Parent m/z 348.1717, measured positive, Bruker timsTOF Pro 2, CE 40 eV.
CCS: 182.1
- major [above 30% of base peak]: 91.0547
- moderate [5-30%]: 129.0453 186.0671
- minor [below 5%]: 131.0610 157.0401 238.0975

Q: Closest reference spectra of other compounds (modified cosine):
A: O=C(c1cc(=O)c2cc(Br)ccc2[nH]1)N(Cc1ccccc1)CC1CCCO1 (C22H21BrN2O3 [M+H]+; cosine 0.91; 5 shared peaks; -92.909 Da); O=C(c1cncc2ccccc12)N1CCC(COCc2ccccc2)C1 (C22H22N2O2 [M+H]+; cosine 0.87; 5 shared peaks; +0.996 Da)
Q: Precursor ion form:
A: [M+H]+
Q: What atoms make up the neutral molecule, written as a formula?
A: C21H21N3O2
Q: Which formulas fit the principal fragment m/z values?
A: 186.0671 C10H8N3O+; 129.0453 C8H5N2+; 91.0547 C7H7+
Q: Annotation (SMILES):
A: c1cnc(C(=O)N(Cc2ccccc2)CC2CCCO2)c2ncccc12
